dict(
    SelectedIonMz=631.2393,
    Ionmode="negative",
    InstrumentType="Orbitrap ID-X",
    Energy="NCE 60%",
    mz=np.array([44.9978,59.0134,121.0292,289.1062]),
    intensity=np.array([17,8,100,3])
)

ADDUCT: [M+HCOO]-
NEUTRAL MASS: 586.2414
FORMULA: C31H38O11
FRAGMENTS: 121.0292 C7H5O2-, 59.0134 C2H3O2-, 44.9978 CHO2-
